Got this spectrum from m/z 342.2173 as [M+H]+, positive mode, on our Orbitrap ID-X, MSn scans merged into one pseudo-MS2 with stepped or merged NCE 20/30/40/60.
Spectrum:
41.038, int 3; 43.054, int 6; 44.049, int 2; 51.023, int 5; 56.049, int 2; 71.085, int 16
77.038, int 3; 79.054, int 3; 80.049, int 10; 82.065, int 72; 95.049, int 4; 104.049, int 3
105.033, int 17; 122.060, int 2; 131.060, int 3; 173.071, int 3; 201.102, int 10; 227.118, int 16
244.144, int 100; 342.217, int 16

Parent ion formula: C20H28N3O2+. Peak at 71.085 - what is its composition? C5H11+. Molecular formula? C20H27N3O2. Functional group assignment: amide; benzene ring; piperidine. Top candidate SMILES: CCC(CC)C(=O)N1CCC(Cc2nnc(-c3ccccc3)o2)CC1.
